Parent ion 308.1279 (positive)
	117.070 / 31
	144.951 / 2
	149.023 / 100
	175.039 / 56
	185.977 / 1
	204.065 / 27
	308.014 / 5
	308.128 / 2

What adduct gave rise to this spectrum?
[M+H-H2O]+
Monoisotopic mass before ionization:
325.1314
Write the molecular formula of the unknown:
C19H19NO4
Can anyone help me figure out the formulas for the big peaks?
204.065 C11H10NO3+, 175.039 C10H7O3+, 117.070 C9H9+
Instrument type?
Orbitrap ID-X
Which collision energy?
20% (normalized)
